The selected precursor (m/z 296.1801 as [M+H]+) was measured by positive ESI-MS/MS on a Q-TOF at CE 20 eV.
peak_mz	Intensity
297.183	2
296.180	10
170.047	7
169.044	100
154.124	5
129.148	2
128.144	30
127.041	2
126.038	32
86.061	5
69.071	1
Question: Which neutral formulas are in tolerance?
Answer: C15H25N3OS (+3.4 ppm), C11H25N3O6 (-5.1 ppm), C17H26ClNO (+8.6 ppm); 16 CHNOPSFCl formulas within 10 ppm
Question: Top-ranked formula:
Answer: C15H25N3OS
Question: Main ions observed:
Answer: 169.044 C7H9N2OS+; 154.124 C9H16NO+; 128.144 C8H18N+; 126.038 C6H8NS+; 86.061 C4H8NO+
Question: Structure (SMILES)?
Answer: CCc1nc(CNC(=O)N(CC2CCC2)C(C)C)cs1
